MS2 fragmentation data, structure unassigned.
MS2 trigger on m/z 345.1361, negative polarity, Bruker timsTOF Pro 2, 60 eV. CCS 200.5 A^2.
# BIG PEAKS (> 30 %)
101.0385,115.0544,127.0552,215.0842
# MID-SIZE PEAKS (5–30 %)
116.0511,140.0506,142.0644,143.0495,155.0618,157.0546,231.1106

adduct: [M-H]-
formula: C20H18N4O2
name: 2-phenyl-2-[(6-phenylpyridazin-4-yl)formamido]propanamide
smiles: CC(NC(=O)c1cnnc(-c2ccccc2)c1)(C(N)=O)c1ccccc1
